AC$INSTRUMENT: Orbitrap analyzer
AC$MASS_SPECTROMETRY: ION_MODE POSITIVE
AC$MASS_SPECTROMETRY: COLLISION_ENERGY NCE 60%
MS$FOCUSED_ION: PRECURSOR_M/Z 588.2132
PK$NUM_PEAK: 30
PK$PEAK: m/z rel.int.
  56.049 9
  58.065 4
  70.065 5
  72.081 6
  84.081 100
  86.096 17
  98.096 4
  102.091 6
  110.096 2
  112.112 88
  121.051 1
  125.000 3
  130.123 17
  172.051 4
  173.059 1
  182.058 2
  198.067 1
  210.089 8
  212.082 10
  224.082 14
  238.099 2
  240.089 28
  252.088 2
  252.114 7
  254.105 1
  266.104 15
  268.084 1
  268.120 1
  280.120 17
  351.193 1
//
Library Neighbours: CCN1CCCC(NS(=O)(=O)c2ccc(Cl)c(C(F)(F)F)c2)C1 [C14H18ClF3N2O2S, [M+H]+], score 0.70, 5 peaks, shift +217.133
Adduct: [M+H]+
Candidate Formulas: C41H27F2NO (-0.3 ppm), C19H32ClF6N7O5 (+0.3 ppm), C26H31FN7O6P (+0.3 ppm), C21H40ClFN7O3PS2 (+2.6 ppm); 297 CHNOPSFCl formulas within 5 ppm
Formula: C26H31FN7O6P
Fragments: 130.123 C7H16NO+; 112.112 C7H14N+; 84.081 C5H10N+
Name: Barasertib
Smiles: CCN(CCCOc1ccc2c(Nc3cc(CC(=O)Nc4cccc(F)c4)[nH]n3)ncnc2c1)CCOP(=O)(O)O
